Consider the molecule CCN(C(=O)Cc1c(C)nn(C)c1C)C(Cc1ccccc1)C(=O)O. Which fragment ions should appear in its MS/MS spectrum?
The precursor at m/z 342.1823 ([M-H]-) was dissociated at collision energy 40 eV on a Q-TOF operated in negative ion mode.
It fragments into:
peaks <- data.frame(mz = c(147.0454, 192.1037, 100.0409, 103.0556, 91.0557, 194.1297),
  intensity = c(100, 65, 54, 46, 18, 4),
  assignment = c("C9H7O2-", "C11H14NO2-", "C4H6NO2-", "C8H7-", "C7H7-", "C10H16N3O-"))
CCS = 182.6
